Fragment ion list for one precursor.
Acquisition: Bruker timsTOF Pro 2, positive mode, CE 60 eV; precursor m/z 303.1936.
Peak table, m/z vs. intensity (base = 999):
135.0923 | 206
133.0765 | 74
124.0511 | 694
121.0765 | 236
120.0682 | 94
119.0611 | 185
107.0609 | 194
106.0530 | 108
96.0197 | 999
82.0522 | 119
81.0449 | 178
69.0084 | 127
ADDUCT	[M+H]+
FORMULA	C15H22N6O
SMILES	CCn1ncc(C(=O)N2CCCCC2c2nccn2CC)n1
